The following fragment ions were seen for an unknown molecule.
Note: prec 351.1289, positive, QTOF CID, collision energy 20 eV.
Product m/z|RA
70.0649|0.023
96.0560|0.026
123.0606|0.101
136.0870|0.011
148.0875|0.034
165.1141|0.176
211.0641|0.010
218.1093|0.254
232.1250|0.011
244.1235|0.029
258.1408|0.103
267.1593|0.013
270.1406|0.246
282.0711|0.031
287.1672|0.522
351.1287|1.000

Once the [M+H]+ adduct is accounted for, M = 351.1289 - 1.0073 = 350.1216 Da.
Mass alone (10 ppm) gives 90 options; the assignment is C16H19FN4O2S, error +1.0 ppm, RDBE 9.
Peak-by-peak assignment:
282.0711 C12H13FN3O2S+, loss of C4H7N
123.0606 C8H8F+, loss of C8H12N4O2S
The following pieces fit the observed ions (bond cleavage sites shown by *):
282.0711 *c1ccc(NS(=O)(=O)Cc2ccc(C)cc2F)nn1
123.0606 *Cc1ccc(C)cc1F
Final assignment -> 1-(2-fluoro-4-methylphenyl)-N-[6-(pyrrolidin-2-yl)pyridazin-3-yl]methanesulfonamide, C16H19FN4O2S, Cc1ccc(CS(=O)(=O)Nc2ccc(C3CCCN3)nn2)c(F)c1
